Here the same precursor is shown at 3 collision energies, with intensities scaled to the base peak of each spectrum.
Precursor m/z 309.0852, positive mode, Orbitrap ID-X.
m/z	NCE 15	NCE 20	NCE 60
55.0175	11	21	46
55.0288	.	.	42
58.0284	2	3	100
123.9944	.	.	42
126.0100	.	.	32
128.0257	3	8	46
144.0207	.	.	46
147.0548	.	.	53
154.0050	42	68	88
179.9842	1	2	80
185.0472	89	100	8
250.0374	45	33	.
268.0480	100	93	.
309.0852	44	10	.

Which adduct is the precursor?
[M+H]+
Determine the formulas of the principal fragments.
185.0472 C8H10ClN2O+; 179.9842 C8H3ClNO2+; 154.0050 C7H5ClNO+; 147.0548 C8H7N2O+; 128.0257 C6H7ClN+; 126.0100 C6H5ClN+; 123.9944 C6H3ClN+; 58.0284 C2H4NO+
Elemental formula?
C12H13ClN6O2
Suggested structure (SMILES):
CNC(=O)c1cc(NC(=O)CCn2cnnn2)ccc1Cl
